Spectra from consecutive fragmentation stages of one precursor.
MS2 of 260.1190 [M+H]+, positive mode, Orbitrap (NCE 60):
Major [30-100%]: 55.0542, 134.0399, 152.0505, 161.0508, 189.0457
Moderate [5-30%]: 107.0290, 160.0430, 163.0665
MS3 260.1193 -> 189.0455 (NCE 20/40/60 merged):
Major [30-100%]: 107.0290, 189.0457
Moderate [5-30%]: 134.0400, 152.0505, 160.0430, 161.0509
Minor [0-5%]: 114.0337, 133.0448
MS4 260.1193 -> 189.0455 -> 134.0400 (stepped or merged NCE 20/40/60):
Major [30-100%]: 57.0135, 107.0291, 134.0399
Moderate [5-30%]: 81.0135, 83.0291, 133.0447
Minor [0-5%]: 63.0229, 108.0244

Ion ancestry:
C14H15FN3O+ -(C4H9N)-> C10H6FN2O+ -(C2HNO)-> C8H5FN+
What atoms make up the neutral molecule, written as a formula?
C14H14FN3O
2D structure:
O=C(NCC1CC1)c1cc(-c2ccn[nH]2)ccc1F
